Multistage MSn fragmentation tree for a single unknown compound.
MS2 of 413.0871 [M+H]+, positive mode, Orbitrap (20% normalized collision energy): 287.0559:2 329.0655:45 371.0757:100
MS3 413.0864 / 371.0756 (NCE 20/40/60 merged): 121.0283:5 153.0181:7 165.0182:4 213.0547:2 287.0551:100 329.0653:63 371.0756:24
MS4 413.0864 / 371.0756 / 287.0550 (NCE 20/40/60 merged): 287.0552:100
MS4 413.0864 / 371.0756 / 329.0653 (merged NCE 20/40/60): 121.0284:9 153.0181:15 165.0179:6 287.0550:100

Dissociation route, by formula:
C21H17O9+, minus C2H2O gives C19H15O8+, minus C2H2O gives C17H13O7+
1. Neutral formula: C21H16O9
2. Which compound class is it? Phenylpropanoids and polyketides / Flavonoids
3. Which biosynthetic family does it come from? Shikimates and Phenylpropanoids / Flavonoids
4. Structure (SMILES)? CC(=O)Oc1ccc(-c2oc3cc(OC(C)=O)cc(O)c3c(=O)c2OC(C)=O)cc1
5. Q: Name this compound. 3,7,4'-Tri-O-Acetyl Kaempferol
